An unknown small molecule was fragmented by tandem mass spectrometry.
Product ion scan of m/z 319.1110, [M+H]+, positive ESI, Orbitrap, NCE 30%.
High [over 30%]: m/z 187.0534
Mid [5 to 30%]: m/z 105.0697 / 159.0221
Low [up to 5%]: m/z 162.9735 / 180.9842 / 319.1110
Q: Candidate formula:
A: C16H18N2O3S
Q: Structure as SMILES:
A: CCOC(=O)c1sc(NC(=O)CCc2ccccc2)nc1C
